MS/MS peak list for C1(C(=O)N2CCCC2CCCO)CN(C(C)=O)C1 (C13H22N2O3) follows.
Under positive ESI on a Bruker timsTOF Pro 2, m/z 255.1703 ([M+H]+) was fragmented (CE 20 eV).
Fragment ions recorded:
+++ (>30%): 142.1233 255.1711. ++ (5-30%): 111.0810 113.0981 166.1240 184.1336 196.1341 214.1446. + (<5%): 84.0808 95.0856 112.1126 114.0558 138.0921.
CCS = 155.1
